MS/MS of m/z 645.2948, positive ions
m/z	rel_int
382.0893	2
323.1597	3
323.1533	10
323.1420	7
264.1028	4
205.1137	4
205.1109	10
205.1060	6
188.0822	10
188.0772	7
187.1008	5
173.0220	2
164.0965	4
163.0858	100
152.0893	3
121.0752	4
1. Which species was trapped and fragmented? [2M+H]+
2. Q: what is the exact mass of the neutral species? 322.1430
3. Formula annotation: C18H18N4O2
4. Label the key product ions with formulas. 188.0822 C10H10N3O+, 163.0858 C9H11N2O+, 121.0752 C7H9N2+
5. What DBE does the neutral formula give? 12
6. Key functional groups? amide, aniline nitrogen, benzene ring
7. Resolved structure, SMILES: CC(=O)Nc1cccc(NCc2noc(Cc3ccccc3)n2)c1
8. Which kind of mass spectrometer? Bruker timsTOF Pro 2
9. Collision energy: 40 eV
10. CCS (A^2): 239.4
